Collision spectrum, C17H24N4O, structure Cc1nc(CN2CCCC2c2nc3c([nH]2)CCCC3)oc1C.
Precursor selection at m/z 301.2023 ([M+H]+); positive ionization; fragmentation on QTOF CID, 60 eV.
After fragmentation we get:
HIGH [>30%]: 110.060 [C6H8NO+] | MID [5-30%]: 69.034, 70.065 [C4H8N+], 79.054, 81.045 [C4H5N2+], 123.092 [C7H11N2+], 135.091 [C8H11N2+], 147.092 [C9H11N2+], 163.122 [C10H15N2+], 175.123 [C11H15N2+] | LOW [<5%]: 134.084 [C8H10N2+]
CCS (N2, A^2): 174.1
